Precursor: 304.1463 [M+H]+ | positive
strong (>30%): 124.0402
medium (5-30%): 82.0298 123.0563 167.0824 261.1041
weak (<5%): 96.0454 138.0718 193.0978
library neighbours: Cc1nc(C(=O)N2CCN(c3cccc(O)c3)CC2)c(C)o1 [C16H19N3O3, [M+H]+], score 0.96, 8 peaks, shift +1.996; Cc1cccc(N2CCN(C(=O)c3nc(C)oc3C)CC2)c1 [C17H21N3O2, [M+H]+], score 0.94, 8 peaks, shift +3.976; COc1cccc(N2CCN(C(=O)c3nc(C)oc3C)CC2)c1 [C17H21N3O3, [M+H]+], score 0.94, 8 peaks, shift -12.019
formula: C16H18FN3O2
fragments: 261.1041 C14H14FN2O2+, 193.0978 C10H13N2O2+, 167.0824 C8H11N2O2+, 124.0402 C6H6NO2+
groups: amide; aniline nitrogen; benzene ring; piperazine; aryl fluoride
smiles: Cc1nc(C(=O)N2CCN(c3ccc(F)cc3)CC2)c(C)o1
instrument: Bruker timsTOF Pro 2
collision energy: 40 eV
ccs: 174.3
